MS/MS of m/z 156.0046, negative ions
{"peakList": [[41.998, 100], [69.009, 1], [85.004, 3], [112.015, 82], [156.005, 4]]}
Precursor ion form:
[M-H]-
What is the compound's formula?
C4H3N3O4
Main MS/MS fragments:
112.015 C3H2N3O2-; 41.998 CNO-
What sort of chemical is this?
Triazines / Triazinones
functional_groups:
carboxylic acid
What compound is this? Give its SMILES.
O=C(O)c1nc(=O)[nH]c(=O)[nH]1
Best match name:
Oxonic Acid
Instrument:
Orbitrap ID-X
CE:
NCE 20%
